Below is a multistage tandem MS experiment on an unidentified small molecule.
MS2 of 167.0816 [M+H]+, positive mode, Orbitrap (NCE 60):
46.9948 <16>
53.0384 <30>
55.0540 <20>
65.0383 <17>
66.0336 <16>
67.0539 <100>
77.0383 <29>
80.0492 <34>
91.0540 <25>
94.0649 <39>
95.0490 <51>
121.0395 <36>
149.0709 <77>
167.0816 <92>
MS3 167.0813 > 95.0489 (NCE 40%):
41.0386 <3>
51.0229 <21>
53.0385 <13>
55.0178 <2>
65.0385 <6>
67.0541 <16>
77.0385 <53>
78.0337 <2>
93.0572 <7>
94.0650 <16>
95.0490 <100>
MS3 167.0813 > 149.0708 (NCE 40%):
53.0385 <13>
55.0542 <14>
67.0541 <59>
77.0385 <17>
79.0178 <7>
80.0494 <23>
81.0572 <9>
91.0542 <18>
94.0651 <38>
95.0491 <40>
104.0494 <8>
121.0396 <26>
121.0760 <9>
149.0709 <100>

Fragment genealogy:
C8H11N2O2+ -(H2O)-> C8H9N2O+
Formula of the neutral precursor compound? C8H10N2O2
Translate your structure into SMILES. O=C(O)c1n[nH]c2c1CCCC2
